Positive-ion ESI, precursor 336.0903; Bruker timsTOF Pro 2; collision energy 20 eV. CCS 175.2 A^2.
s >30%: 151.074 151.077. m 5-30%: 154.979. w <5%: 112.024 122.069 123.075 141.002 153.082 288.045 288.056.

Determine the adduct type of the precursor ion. [M+H]+. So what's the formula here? C16H17NO5S. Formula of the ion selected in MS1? C16H18NO5S+. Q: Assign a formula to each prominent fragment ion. 154.979 C6H3O3S+; 151.074 C9H11O2+. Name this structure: 5-{[(2,4-dimethoxyphenyl)methyl](methyl)carbamoyl}thiophene-2-carboxylic acid. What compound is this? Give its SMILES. COc1ccc(CN(C)C(=O)c2ccc(C(=O)O)s2)c(OC)c1.
